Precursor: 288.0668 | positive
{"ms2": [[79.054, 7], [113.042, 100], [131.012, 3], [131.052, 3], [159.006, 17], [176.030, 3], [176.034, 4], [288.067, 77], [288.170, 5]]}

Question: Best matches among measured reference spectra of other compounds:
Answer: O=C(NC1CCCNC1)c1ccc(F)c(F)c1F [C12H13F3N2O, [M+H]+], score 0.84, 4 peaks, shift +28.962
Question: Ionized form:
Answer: [M+H-H2O]+
Question: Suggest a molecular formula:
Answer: C13H14F3NO2S
Question: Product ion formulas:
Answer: 159.006 C7H2F3O+, 113.042 C6H9S+, 79.054 C6H7+
Question: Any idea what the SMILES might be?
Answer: O=C(NCC1(O)CCSCC1)c1c(F)ccc(F)c1F
Question: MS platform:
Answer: Bruker timsTOF Pro 2
Question: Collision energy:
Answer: 20 eV
Question: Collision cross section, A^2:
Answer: 162.4
